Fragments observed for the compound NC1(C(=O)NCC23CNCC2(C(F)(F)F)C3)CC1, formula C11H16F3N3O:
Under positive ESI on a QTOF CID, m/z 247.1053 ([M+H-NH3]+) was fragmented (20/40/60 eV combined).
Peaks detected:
[86.061,10] <C4H8NO+>
[92.051,9]
[93.058,12]
[115.036,22]
[142.046,5] <C7H6F2N+>
[142.054,5]
[153.078,6] <C6H10F3N+>
[161.046,24] <C7H6F3N+>
[162.053,62] <C7H7F3N+>
[178.068,8]
[247.107,100] <C11H14F3N2O+>
